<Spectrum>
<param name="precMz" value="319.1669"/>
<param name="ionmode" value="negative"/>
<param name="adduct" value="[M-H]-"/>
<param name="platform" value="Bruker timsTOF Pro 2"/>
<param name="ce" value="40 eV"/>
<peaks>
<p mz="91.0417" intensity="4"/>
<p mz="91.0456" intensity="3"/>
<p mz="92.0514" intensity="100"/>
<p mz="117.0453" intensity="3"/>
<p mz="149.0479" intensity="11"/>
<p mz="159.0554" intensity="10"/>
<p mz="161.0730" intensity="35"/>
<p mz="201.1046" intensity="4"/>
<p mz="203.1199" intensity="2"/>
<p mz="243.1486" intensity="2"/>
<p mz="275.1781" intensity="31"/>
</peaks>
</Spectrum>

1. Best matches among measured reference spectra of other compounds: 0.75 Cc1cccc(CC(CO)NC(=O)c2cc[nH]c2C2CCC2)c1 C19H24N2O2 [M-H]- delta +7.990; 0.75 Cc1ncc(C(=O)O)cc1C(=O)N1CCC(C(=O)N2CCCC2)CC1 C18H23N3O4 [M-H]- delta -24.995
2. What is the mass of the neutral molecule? 320.1736
3. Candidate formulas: C17H24N2O4 (+1.8 ppm), C17H24F4O (-6.7 ppm), C8H23F3N8S (+7.3 ppm), C14H28N2O4S (-8.8 ppm); 26 CHNOPSFCl formulas within 10 ppm
4. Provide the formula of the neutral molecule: C17H24N2O4
5. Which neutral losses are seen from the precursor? CO2 (carbon dioxide) to 275.1781
6. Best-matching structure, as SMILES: CCCC1(COC)CCCN1C(=O)c1cc(C(=O)O)cnc1C
